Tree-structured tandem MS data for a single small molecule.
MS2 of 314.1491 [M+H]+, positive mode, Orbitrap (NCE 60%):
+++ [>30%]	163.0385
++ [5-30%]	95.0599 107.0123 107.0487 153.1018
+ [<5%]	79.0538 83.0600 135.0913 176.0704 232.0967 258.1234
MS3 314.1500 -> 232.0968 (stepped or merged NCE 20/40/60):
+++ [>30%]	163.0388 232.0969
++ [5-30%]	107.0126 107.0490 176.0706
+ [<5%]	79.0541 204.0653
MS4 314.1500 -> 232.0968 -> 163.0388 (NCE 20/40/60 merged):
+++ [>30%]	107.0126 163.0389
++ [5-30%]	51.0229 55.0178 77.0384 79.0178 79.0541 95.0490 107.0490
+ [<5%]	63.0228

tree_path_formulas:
C17H20N3O3+ -(C4H6N2)-> C13H14NO3+ -(C4H7N)-> C9H7O3+
{"formula": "C17H19N3O3", "smiles": "Cc1cnn(CC2CN(C(=O)c3cccc4c3OCCO4)C2)c1"}
